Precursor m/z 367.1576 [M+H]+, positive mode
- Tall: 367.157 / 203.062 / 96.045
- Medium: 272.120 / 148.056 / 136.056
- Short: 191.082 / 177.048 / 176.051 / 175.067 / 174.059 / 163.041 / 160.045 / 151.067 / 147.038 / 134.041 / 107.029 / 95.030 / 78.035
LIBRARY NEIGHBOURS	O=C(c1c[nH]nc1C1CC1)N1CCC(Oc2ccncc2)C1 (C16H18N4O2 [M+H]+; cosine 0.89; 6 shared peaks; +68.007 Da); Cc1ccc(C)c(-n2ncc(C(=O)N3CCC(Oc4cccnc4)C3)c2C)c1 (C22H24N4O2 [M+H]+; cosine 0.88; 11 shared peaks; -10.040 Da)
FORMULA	C20H19FN4O2
PRECURSOR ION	C20H20FN4O2+
RDBE	13
SMILES	c1nn(-c2ccc(F)cc2)c(C)c1C(=O)N1CCC(Oc2cccnc2)C1
INSTRUMENT	Bruker timsTOF Pro 2
COLLISION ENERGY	20/40/60 eV combined
CCS	194.3
